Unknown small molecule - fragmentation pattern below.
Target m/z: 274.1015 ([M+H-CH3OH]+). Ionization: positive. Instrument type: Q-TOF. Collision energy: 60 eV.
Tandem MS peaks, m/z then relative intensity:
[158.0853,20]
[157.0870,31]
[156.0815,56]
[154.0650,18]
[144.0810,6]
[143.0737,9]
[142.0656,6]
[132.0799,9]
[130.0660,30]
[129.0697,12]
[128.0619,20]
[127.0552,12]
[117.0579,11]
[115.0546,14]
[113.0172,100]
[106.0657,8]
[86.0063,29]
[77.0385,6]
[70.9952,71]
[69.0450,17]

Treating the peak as [M+H-CH3OH]+ leaves a neutral of 274.1015 + 31.0189 = 305.1204 Da.
The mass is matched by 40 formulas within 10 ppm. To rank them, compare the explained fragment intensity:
C15H19N3O2S +2.1 ppm, 100%
C8H16FN9OS +7.2 ppm, 100%
C12H20FN3O3S -1.6 ppm, 96%
Parsimony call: C15H19N3O2S (+2.1 ppm, RDBE 8) beats C8H16FN9OS, which covers the fragments equally but needs more heteroatom kinds.
Subformula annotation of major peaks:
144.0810 C10H10N+, loss of C4H6N2OS
132.0799 C9H10N+, loss of C5H6N2OS
130.0660 C9H8N+, loss of C5H8N2OS
117.0579 C8H7N+, loss of C6H9N2OS
115.0546 C9H7+, loss of C5H9N3OS
113.0172 C4H5N2S+, loss of C10H11NO
106.0657 C7H8N+, loss of C7H8N2OS
86.0063 C3H4NS+, loss of C11H12N2O
77.0385 C6H5+, loss of C8H11N3OS; phenyl
Result: N-[4-({[3-(1-methoxyethyl)phenyl]amino}methyl)-1,3-thiazol-2-yl]acetamide | C15H19N3O2S | c1c(NCc2csc(NC(C)=O)n2)cccc1C(C)OC
The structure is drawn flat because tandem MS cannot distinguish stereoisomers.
